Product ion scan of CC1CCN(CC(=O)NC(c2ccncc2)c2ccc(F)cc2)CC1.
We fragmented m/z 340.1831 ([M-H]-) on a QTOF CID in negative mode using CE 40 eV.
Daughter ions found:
Product m/z	Relative	label
78.0349	0.06	C5H4N-
120.0264	0.38	C7H3FN-
184.0554	0.05	C12H7FN-
186.0729	1.00	C12H9FN-
189.1388	0.07
201.0838	0.18	C12H10FN2-
261.1394	0.05
340.1832	0.31	C20H23FN3O-
Ion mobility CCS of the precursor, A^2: 196.9
